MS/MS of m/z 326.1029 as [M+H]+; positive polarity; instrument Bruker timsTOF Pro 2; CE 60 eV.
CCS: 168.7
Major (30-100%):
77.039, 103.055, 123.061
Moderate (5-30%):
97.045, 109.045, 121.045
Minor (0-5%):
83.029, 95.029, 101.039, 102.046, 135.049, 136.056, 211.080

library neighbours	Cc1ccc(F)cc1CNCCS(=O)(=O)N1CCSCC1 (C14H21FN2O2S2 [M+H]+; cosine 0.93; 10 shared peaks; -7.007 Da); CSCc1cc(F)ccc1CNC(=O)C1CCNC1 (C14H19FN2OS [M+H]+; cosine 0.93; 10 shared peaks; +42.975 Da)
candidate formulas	C16H17F2NO2S (+2.5 ppm), C10H20ClN5O3S (-5.9 ppm), C8H14ClF2N9O (-6.7 ppm); 61 CHNOPSFCl formulas within 10 ppm
formula	C16H17F2NO2S
fragments	123.061 C8H8F+, 121.045 C8H6F+, 109.045 C7H6F+, 103.055 C8H7+, 102.046 C8H6+, 97.045 C6H6F+, 95.029 C6H4F+, 77.039 C6H5+
smiles	O=S(C)(=O)Cc1cc(F)ccc1NCc1cc(F)ccc1C
